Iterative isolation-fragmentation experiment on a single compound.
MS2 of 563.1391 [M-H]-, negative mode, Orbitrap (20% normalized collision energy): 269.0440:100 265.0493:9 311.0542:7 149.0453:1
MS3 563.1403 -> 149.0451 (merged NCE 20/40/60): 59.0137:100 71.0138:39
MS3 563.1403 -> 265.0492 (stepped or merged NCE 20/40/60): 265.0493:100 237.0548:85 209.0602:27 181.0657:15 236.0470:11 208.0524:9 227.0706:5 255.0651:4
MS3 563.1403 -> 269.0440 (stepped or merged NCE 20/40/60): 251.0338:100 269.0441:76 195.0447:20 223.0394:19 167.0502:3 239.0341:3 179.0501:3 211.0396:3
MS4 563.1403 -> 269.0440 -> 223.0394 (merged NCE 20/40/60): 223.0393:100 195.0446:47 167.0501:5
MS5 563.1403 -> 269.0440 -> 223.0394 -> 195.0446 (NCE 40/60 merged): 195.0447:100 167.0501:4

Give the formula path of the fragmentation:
C26H27O14- -(C21H18O9)-> C5H9O5-
C26H27O14- -(C10H18O10)-> C16H9O4-
C26H27O14- -(C11H18O9)-> C15H9O5- -(CH2O2)-> C14H7O3- -(CO)-> C13H7O2-
{"formula": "C26H28O14", "np_class": "Polyketides; Polycyclic aromatic polyketides; Anthraquinones and anthrones", "name": "Lucidin-3-O-primveroside", "smiles": "O=C1c2ccccc2C(=O)c2c1cc(OC1OC(COC3OCC(O)C(O)C3O)C(O)C(O)C1O)c(CO)c2O", "main_family": "Rubiaceae"}
